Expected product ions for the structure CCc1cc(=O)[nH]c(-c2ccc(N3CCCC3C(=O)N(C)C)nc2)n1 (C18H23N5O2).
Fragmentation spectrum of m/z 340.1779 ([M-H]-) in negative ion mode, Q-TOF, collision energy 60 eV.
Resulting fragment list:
m/z;Abundance;annotation
239.094;100;C13H11N4O-
199.074;16;
224.073;7;
267.124;7;C15H15N4O-
253.112;3;
Collision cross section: 195.3
